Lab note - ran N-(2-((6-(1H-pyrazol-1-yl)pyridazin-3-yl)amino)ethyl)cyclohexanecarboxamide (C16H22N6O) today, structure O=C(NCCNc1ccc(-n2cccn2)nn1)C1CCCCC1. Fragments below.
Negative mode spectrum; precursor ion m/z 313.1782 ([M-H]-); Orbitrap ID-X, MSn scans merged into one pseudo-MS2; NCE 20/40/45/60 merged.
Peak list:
m/z	313.1782	203.1046	160.0625	126.0923	109.0519	67.0300	41.9983
Abundance	542	186	999	207	148	264	122
assignment	C16H21N6O-	C9H11N6-	C7H6N5-	C7H12NO-	-	C3H3N2-	CNO-
